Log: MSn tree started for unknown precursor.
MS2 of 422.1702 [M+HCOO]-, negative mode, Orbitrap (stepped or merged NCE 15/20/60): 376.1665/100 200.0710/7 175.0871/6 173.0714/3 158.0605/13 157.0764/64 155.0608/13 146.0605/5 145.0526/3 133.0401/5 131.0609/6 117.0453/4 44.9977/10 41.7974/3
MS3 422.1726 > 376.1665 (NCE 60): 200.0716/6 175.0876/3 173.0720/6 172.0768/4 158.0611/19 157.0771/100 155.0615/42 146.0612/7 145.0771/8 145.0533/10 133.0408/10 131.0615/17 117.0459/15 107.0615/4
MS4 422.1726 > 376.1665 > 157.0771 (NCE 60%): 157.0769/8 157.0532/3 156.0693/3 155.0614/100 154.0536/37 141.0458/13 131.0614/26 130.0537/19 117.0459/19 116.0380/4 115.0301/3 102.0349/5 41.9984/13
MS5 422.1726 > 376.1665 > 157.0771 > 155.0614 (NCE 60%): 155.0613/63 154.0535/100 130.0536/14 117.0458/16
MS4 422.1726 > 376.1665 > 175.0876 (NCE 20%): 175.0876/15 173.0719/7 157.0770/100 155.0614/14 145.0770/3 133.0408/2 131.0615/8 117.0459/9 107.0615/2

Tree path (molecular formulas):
C23H24N3O5- -(CH2O2)-> C22H22N3O3- -(C12H13NO3)-> C10H9N2- -(H2)-> C10H7N2-
C23H24N3O5- -(CH2O2)-> C22H22N3O3- -(C12H11NO2)-> C10H11N2O-
{"formula": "C22H23N3O3", "smiles": "O=C1Cc2cc(CCCC(=O)Nc3ccccc3N3CCCC3=O)ccc2N1"}
